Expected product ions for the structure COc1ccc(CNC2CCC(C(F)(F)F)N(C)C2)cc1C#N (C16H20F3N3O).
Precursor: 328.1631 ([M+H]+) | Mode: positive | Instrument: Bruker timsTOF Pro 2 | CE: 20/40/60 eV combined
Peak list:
strong (>30%): 166.084 [C7H11F3N+]
medium (5-30%): 146.060 [C9H8NO+] 91.055 [C7H7+]
weak (<5%): 138.053 [C5H7F3N+] 97.089 [C6H11N+] 328.163 [C16H21F3N3O+]
CCS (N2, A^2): 172.0
